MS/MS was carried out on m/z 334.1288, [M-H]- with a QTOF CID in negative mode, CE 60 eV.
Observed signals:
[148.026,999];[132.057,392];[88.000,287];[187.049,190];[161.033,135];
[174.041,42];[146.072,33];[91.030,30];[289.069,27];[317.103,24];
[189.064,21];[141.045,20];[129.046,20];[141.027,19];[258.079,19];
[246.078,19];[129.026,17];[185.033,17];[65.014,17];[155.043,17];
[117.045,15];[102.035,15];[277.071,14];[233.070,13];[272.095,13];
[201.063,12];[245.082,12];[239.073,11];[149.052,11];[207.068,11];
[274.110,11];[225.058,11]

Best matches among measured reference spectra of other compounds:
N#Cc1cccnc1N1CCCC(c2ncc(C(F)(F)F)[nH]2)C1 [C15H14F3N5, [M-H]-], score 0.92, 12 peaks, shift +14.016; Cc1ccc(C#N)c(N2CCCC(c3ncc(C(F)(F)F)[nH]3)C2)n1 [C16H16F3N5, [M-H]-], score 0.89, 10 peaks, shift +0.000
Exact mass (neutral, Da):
335.1358
Formulas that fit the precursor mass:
C16H16F3N5 (+0.9 ppm), C9H24F2N5O2PS (+1.3 ppm), C18H22FNO2S (+1.6 ppm), C15H23F2NO3S (-1.8 ppm), C16H21F4NS (+8.9 ppm); 51 CHNOPSFCl formulas within 10 ppm
So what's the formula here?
C16H16F3N5
Detected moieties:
nitrile, pyridine, piperidine, imidazole, trifluoromethyl
Tentative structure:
FC(F)(F)c1cnc(C2CCCN(c3nccc(C)c3C#N)C2)[nH]1
